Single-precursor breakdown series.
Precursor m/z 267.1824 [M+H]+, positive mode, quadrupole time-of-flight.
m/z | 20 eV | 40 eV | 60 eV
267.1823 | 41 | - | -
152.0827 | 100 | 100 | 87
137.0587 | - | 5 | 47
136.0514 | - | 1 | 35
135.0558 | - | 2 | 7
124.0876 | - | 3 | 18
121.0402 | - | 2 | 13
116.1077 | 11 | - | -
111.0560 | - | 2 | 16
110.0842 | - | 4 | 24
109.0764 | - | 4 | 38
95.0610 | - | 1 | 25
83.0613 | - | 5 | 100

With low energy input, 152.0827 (C7H10N3O+) is the prominent product ion; with high energy input, 83.0613 (C4H7N2+) is.
- Give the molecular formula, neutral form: C13H22N4O2
- Identified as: 2-methyl-N-(1,3,5-trimethyl-1H-pyrazol-4-yl)-1,4-oxazepane-4-carboxamide
- Structural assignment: Cc1nn(C)c(C)c1NC(=O)N1CCCOC(C)C1
